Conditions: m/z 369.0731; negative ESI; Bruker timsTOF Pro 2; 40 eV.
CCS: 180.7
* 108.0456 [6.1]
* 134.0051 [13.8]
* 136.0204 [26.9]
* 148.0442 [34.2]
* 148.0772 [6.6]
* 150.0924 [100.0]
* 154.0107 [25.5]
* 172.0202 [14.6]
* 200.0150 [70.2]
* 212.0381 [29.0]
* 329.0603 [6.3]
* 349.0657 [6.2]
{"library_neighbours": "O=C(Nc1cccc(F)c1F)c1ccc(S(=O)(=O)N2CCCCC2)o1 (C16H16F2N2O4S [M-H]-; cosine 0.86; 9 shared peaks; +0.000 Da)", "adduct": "[M-H]-", "candidate_formulas": "C18H14N2O7 (+0.7 ppm), C16H16F2N2O4S (+1.3 ppm), C9H21Cl2FN4O6 (-5.0 ppm), C10H15N10O2PS (-9.2 ppm); 162 CHNOPSFCl formulas within 10 ppm", "formula": "C16H16F2N2O4S", "smiles": "O=C(Nc1ccc(F)cc1F)c1ccc(S(=O)(=O)N2CCCCC2)o1"}
